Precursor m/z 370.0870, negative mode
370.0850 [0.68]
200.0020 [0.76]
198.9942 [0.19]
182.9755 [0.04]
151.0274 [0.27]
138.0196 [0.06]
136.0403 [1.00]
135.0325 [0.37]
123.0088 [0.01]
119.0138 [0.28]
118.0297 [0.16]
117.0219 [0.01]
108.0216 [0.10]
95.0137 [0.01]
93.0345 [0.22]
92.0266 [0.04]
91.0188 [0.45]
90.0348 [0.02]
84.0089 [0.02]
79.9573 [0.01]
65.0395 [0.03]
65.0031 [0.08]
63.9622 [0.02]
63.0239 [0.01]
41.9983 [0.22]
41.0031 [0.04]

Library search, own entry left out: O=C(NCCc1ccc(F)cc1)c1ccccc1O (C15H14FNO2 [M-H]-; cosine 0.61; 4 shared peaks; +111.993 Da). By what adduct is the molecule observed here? [M-H]-. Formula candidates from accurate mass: C18H17N3O4S (+0.8 ppm), C10H18F5N3O4S (+1.2 ppm), C10H16ClF6N5O (-1.3 ppm), C13H20F3N3O2S2 (-1.7 ppm), C13H12F3N7O3 (-3.0 ppm); 66 CHNOPSFCl formulas within 5 ppm. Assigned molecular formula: C18H17N3O4S. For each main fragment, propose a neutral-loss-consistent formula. 200.0020 C7H6NO4S-; 136.0403 C7H6NO2-; 135.0325 C7H5NO2-; 119.0138 C7H3O2-; 91.0188 C6H3O-. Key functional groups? amide; phenol; aniline nitrogen; sulfonamide; benzene ring; indole. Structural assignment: NC(=O)c1cc(S(=O)(=O)Nc2ccc3cc(C4CC4)[nH]c3c2)ccc1O. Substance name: CD73-IN-1. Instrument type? Orbitrap ID-X, MSn scans merged into one pseudo-MS2. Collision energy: stepped or merged NCE 20/30/40/60.
